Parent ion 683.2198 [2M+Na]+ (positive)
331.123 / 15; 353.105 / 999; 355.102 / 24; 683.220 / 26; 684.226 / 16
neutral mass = 330.1150
formula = C16H18N4O2S
instrument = Bruker timsTOF Pro 2
collision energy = 20 eV
ccs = 261.5
